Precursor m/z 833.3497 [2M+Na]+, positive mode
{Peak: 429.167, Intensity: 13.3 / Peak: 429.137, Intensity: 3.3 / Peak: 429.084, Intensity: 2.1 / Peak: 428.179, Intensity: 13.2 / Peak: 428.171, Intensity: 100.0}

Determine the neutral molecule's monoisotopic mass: 405.1801. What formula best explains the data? C22H23N5O3. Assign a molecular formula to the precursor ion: C44H46N10NaO6+. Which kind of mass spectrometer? Bruker timsTOF Pro 2. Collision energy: 20 eV. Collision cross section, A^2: 283.8.
